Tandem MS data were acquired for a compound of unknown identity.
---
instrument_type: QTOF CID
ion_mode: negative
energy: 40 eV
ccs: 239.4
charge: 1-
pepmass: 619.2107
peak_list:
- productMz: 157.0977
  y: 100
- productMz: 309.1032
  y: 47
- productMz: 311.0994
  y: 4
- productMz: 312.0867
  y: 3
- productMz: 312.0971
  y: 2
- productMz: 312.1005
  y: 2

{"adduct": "[2M-H]-", "neutral_mass": "310.1084", "precursor_ion": "C30H37Cl2N4O6-", "fragments": "157.0977 C7H13N2O2-", "formula": "C15H19ClN2O3", "rdbe": "7", "groups": "carboxylic acid; amide; tertiary amine; benzene ring; piperazine; aryl chloride", "smiles": "C(=O)(O)C(C)N1CCN(C(=O)Cc2ccccc2Cl)CC1"}
